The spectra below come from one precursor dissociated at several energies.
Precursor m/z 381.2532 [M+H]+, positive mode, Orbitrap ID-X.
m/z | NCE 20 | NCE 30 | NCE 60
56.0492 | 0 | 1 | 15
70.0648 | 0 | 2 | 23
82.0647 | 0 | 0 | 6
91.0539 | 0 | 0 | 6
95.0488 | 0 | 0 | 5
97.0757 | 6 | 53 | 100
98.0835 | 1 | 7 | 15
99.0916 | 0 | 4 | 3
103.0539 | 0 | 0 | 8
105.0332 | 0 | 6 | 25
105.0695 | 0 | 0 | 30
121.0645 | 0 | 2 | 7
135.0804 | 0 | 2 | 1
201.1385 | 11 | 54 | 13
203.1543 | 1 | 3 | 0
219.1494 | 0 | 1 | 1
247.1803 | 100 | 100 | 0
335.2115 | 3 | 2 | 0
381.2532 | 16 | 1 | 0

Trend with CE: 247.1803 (C15H23N2O+) dominant early, 97.0757 (C5H9N2+) dominant late.
{"formula": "C24H32N2O2", "name": "Eprazinone", "smiles": "CCOC(CN1CCN(CC(C)C(=O)c2ccccc2)CC1)c1ccccc1"}
